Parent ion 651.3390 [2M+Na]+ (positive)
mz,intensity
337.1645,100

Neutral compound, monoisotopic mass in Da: 314.1743
MolecularFormula: C17H22N4O2
Interpreted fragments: 337.1645 C17H22N4NaO2+
Total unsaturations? 9
MS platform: Bruker timsTOF Pro 2
Collision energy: stepped 20/40/60 eV
Collision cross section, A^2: 263.4
